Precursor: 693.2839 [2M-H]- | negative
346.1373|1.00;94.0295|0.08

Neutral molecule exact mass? 347.1445. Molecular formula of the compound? C18H19F2N3O2. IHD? 10. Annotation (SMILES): CC(c1ccc(F)cc1F)N1CCN(C(=O)c2cccc(=O)[nH]2)CC1. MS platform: Bruker timsTOF Pro 2. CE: 60 eV. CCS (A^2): 238.1.
